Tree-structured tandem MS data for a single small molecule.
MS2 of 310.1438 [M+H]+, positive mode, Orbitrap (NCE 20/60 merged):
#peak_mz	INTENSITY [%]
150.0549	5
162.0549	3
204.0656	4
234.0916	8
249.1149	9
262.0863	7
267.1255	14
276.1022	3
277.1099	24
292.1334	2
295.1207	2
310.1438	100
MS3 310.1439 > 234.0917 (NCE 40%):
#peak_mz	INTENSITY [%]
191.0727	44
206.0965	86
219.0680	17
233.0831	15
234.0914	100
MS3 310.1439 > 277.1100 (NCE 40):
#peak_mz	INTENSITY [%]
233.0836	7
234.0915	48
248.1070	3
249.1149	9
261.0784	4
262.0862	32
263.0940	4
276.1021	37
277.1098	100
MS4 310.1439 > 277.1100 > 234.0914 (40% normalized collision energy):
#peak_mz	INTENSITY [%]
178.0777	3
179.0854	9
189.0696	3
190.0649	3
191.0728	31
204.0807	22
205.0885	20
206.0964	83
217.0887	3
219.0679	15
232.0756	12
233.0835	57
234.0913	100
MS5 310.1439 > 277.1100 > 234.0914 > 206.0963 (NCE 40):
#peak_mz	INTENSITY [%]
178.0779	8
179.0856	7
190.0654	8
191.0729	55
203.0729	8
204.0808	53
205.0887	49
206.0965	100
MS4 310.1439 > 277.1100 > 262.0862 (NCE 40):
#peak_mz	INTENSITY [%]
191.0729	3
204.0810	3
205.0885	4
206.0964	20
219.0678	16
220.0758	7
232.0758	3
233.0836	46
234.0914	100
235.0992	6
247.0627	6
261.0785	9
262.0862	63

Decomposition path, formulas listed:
C19H20NO3+ -(C3H8O2)-> C16H12NO+
C19H20NO3+ -(CH5O)-> C18H15NO2+ -(C2H3O)-> C16H12NO+ -(CO)-> C15H12N+
C19H20NO3+ -(CH5O)-> C18H15NO2+ -(CH3)-> C17H12NO2+
Formula: C19H19NO3
Smiles: COc1ccc2c(=O)c(-c3c(C)cc(C)cc3C)c(O)[nH]c2c1
